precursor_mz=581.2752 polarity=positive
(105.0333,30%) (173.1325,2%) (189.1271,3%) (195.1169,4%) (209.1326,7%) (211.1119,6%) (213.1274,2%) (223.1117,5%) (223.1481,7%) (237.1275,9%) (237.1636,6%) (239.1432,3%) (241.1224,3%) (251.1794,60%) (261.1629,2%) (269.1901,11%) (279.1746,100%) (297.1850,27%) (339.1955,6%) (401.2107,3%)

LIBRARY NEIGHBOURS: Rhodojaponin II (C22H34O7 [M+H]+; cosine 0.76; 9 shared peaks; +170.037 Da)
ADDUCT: [M+H]+
CANDIDATE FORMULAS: C22H45FN2O12S (+0.3 ppm), C33H40O9 (+1.2 ppm), C27H41N4O8P (+3.0 ppm); 234 CHNOPSFCl formulas within 5 ppm
FORMULA: C33H40O9
PRECURSOR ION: C33H41O9+
CLASS: Prenol lipids
NP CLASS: Terpenoids / Diterpenoids
NAME: Euphorbia factor L7b
SMILES: CC(=O)OCC1=CCC2C(C=C(C)C(=O)C3(OC(C)=O)CC(C)C(OC(=O)c4ccccc4)C3C1OC(C)=O)C2(C)C
REPORTED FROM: Euphorbia lathyris
INSTRUMENT: Orbitrap ID-X
COLLISION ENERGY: 20% (normalized)
